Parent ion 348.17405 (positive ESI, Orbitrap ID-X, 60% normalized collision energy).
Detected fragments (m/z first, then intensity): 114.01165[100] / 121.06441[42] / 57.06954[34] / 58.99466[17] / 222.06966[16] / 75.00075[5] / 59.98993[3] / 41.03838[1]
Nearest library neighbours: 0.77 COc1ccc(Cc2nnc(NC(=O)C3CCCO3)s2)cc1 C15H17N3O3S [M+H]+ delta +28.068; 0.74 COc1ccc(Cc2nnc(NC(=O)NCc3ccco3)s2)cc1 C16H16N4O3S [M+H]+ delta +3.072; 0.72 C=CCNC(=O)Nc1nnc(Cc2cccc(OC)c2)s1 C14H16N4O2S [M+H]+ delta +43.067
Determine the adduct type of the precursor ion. [M+H]+
Neutral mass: 347.1667
Candidate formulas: C18H25N3O2S (+0.1 ppm), C16H27FNO4P (+1.7 ppm), C26H21N (-1.8 ppm), C15H29ClF3NS (+1.8 ppm), C13H26ClN7S (+2.5 ppm); 27 CHNOPSFCl formulas within 5 ppm
Which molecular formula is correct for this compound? C18H25N3O2S
Anyone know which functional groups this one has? amide; methoxy; benzene ring
In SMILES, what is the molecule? CCCCC(CC)C(=O)Nc1nnc(Cc2ccc(OC)cc2)s1
Compound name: 2-ethyl-N-[5-(4-methoxybenzyl)-1,3,4-thiadiazol-2-yl]hexanamide
